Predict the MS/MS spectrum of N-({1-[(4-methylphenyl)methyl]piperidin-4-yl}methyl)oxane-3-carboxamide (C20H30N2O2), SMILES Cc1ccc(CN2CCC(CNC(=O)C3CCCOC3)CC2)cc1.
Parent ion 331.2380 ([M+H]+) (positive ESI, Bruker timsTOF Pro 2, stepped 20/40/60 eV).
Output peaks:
77.039:8[C6H5+] 79.055:9[C6H7+] 96.081:2[C6H10N+] 103.055:6[C8H7+] 105.071:100[C8H9+] 225.161:2[C12H21N2O2+] 227.176:2[C12H23N2O2+] 331.239:85[C20H31N2O2+]
Ion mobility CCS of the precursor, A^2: 183.8
